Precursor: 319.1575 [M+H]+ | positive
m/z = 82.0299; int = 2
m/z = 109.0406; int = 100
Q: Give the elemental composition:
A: C16H19FN4O2
Q: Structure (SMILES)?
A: COc1ccc(F)c(N2CCN(C(=O)c3cnn(C)c3)CC2)c1
Q: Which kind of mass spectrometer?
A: Bruker timsTOF Pro 2
Q: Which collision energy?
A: 40 eV
Q: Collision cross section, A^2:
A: 177.7
